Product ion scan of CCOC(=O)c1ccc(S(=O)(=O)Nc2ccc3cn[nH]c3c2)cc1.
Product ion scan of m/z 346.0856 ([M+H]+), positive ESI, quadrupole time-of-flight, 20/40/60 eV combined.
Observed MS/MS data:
strong (>30%): 133.064 [C9H9O+] 236.083 346.086 [C16H16N3O4S+]
medium (5-30%): 105.046 106.053 132.056 [C7H6N3+] 208.085 318.055 [C14H12N3O4S+]
weak (<5%): 79.042 104.050 161.095 180.081 181.078 207.080
